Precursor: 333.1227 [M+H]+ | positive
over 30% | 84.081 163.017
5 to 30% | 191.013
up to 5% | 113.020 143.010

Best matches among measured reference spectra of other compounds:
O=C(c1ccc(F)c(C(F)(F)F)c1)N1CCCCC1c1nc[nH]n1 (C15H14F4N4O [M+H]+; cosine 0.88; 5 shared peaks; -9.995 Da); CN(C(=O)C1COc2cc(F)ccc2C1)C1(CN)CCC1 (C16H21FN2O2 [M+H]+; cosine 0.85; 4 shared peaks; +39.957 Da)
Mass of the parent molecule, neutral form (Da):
332.1148
Molecular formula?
C15H16F4N2O2
SMILES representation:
CN(C(=O)c1ccc(F)c(C(F)(F)F)c1)C1CCCCNC1=O
Known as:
4-fluoro-N-methyl-N-(2-oxoazepan-3-yl)-3-(trifluoromethyl)benzamide
Which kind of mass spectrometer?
Bruker timsTOF Pro 2
CE:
60 eV
Collision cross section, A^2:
171.8
